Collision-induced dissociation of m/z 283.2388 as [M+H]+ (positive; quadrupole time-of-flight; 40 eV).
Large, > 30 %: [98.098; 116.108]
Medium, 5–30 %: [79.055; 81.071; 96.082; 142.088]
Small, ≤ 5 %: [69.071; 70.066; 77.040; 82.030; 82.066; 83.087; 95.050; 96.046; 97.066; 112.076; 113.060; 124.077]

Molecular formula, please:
C16H30N2O2
Structure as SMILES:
CC1CCCC(CCNC(=O)N2CC(C)C(CO)C2)C1
